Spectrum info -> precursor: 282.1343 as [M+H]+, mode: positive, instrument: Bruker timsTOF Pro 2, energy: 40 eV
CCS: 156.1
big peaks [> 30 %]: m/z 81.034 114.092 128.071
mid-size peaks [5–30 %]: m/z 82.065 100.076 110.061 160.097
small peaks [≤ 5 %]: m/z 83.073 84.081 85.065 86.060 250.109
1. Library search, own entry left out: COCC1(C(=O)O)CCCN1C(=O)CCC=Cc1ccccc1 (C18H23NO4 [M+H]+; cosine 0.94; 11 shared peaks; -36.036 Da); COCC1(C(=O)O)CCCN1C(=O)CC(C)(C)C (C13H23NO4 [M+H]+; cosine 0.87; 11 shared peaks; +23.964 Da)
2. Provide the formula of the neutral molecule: C14H19NO5
3. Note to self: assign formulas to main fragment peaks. 160.097 C7H14NO3+; 128.071 C6H10NO2+; 114.092 C6H12NO+; 82.065 C5H8N+; 81.034 C5H5O+
4. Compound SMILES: O(C)CC1(C(=O)O)CCCN1C(=O)CCc1ccco1
